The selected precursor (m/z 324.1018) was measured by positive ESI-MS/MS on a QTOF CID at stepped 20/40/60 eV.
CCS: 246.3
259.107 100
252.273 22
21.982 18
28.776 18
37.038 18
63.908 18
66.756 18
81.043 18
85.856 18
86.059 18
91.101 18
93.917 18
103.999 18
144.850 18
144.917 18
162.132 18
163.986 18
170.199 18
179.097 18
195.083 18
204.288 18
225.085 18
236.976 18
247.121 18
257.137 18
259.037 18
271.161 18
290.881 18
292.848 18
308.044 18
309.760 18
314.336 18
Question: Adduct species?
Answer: [M+H]+
Question: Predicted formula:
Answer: C14H17N3O4S
Question: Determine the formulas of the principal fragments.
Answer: 81.043 C4H5N2+
Question: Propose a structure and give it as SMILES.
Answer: COc1cccc2c1CCN(S(=O)(=O)c1c(N)noc1C)C2
